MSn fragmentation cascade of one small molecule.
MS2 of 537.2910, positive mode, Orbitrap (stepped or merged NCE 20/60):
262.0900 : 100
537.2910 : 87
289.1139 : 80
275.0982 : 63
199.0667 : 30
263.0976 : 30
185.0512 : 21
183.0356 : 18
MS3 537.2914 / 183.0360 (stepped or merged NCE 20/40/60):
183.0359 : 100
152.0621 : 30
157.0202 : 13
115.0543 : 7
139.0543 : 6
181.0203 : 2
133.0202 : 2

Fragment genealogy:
C36H42O2P+, minus C24H34O2 gives C12H8P+
1. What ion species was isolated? [M]+
2. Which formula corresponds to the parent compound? C36H42O2P+
3. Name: SKQ-1 ion
4. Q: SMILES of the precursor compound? CC1=C(C)C(=O)C(CCCCCCCCCC[P+](c2ccccc2)(c2ccccc2)c2ccccc2)=CC1=O
